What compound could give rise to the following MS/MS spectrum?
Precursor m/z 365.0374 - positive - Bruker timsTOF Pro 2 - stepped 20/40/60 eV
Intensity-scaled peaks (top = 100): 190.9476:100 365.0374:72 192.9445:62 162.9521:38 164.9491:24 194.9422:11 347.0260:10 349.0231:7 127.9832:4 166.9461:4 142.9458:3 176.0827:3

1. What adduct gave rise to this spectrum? [M+H]+
2. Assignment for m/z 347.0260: C16H10Cl2FN4+
3. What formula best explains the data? C16H11Cl2FN4O
4. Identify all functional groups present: amide; benzene ring; aryl fluoride; aryl chloride
5. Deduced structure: Cc1nc(NC(=O)c2cc(F)c(Cl)cc2Cl)n(-c2ccccc2)n1
